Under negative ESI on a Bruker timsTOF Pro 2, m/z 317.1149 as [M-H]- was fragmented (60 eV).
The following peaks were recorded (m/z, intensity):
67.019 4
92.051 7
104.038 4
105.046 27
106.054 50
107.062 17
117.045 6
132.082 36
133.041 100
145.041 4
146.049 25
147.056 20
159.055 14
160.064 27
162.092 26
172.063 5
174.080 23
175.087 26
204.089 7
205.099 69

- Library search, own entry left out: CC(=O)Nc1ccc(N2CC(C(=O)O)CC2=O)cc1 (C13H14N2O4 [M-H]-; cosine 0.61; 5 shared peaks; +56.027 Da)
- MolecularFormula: C16H18N2O5
- Write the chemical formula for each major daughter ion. 205.099 C11H13N2O2-, 133.041 C7H5N2O-, 106.054 C6H6N2-
- Degrees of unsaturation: 9
- Report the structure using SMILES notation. O=C(Nc1ccc(NC(=O)C2(C(=O)O)CC2)cc1)C1CCCO1
- Name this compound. 1-{[4-(oxolane-2-amido)phenyl]carbamoyl}cyclopropane-1-carboxylic acid
